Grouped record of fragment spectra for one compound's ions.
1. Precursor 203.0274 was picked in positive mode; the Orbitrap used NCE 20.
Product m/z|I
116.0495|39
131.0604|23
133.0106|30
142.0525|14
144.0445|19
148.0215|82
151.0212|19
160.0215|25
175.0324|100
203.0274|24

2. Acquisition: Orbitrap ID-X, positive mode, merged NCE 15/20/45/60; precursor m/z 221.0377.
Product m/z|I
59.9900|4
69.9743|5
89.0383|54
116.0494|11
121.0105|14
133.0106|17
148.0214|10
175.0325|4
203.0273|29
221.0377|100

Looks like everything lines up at 220.0307 from 203.0274 as [M+H-H2O]+; 220.0304 from 221.0377 as [M+H]+ neutral.
{"formula": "C10H8N2O2S", "fragments": "from the [M+H]+ precursor, 203.0273 C10H7N2OS+; 175.0325 C9H7N2S+", "smiles": "Nc1nc(C(=O)O)c(-c2ccccc2)s1"}
